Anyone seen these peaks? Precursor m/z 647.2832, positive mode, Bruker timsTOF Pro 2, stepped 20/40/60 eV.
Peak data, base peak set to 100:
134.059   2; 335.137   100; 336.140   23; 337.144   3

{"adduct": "[2M+Na]+", "formula": "C18H20N2O3", "fragments": "335.137 C18H20N2NaO3+", "smiles": "O=C(O)C1CCCN(C(=O)NCc2ccc3ccccc3c2)C1"}
